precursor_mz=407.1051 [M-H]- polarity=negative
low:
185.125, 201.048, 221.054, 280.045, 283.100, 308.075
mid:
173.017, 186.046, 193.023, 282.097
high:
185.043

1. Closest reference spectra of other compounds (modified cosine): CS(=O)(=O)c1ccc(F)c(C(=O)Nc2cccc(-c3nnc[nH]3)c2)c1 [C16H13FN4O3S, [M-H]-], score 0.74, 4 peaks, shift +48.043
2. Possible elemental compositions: C18H13F5N6 (+0.5 ppm), C20H19F3N2O2S (+1.1 ppm), C12H23F3N4O4S2 (+2.7 ppm), C11H20ClF3N6O5 (-2.9 ppm); 208 CHNOPSFCl formulas within 10 ppm
3. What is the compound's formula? C20H19F3N2O2S
4. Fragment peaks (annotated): 308.075 C18H14NO2S-; 280.045 C16H10NO2S-; 193.023 C6H4F3N2O2-; 185.043 C12H9S-; 173.017 C6H3F2N2O2-
5. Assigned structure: C(=O)(NCC(F)(F)F)C1CCCN1C(=O)c1cc2c(s1)-c1ccccc1CC2
6. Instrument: Bruker timsTOF Pro 2
7. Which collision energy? 40 eV
8. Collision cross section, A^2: 194.1
